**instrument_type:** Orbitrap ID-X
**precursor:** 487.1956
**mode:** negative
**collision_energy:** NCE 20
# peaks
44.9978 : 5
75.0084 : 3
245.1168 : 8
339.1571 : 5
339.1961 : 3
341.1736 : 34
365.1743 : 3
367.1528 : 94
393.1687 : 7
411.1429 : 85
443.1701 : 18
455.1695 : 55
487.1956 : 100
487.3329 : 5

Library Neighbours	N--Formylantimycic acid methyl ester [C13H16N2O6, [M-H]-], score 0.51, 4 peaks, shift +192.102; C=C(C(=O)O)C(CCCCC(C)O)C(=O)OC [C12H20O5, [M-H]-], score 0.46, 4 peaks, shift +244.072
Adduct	[M-H]-
Formula	C26H32O9
Fragments	455.1695 C25H27O8-, 411.1429 C23H23O7-, 367.1528 C22H23O5-
Neutral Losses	CH4O (methanol) to 455.1695
Smiles	C1(=O)C(C)OC(=O)C2(C)C(=C)CC3C4(C)C(=C(O)C(=O)C3(C)C12C(=O)OC)C(C)(C)C(=O)CC4O
